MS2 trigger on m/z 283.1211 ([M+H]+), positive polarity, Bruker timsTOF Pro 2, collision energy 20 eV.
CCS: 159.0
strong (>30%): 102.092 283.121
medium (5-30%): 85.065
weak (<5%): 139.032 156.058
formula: C14H19ClN2O2
smiles: O=C(NCCc1cccc(Cl)c1)NC1CCCOC1
